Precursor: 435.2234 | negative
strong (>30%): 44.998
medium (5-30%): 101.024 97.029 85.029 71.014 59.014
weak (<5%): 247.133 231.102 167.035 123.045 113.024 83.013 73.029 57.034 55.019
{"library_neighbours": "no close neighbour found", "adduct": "[M+HCOO]-", "neutral_mass": "390.2254", "formula": "C19H34O8", "precursor_ion": "C20H35O10-", "fragments": "101.024 C4H5O3-; 97.029 C5H5O2-; 71.014 C3H3O2-; 59.014 C2H3O2-; 44.998 CHO2-", "class": "Prenol lipids / Terpene glycosides", "smiles": "CC(O)C=CC1C(C)C(OC2OC(CO)C(O)C(O)C2O)C(O)CC1(C)C", "instrument": "Orbitrap ID-X", "collision_energy": "NCE 60%"}
